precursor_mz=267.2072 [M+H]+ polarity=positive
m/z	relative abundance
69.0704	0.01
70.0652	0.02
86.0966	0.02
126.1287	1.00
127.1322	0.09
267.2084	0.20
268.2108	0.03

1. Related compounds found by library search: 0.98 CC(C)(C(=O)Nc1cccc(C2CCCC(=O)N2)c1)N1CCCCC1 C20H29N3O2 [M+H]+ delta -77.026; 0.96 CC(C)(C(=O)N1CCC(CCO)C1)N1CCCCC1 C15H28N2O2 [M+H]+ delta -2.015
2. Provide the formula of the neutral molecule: C15H26N2O2
3. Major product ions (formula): 126.1287 C8H16N+
4. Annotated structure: CC(C)(C(=O)NC1CC12CC(O)C2)N1CCCCC1
5. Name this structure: N-{5-hydroxyspiro[2.3]hexan-1-yl}-2-methyl-2-(piperidin-1-yl)propanamide
6. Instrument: Bruker timsTOF Pro 2
7. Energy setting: 20/40/60 eV combined
8. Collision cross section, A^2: 166.7
